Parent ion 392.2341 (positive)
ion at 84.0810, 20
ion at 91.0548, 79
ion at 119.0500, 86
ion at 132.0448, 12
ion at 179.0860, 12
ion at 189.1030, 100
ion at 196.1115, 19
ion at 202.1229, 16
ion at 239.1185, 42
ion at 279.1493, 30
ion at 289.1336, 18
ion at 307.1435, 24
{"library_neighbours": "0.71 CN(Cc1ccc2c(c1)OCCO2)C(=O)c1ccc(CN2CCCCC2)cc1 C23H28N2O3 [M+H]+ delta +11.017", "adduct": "[M+H]+", "candidate_formulas": "C24H29N3O2 (+2.2 ppm), C14H27F2N9O2 (+3.2 ppm), C19H30ClN7 (+4.4 ppm), C11H31F2N9O2S (-5.4 ppm); 44 CHNOPSFCl formulas within 10 ppm", "formula": "C24H29N3O2", "precursor_ion": "C24H30N3O2+", "fragments": "279.1493 C18H19N2O+, 239.1185 C15H15N2O+, 189.1030 C11H13N2O+, 119.0500 C8H7O+, 91.0548 C7H7+", "name": "N-[(3-cyclopropaneamidophenyl)methyl]-4-[(piperidin-1-yl)methyl]benzamide", "smiles": "O=C(NCc1cccc(NC(=O)C2CC2)c1)c1ccc(CN2CCCCC2)cc1", "instrument": "Bruker timsTOF Pro 2", "collision_energy": "40 eV", "ccs": "189.7"}
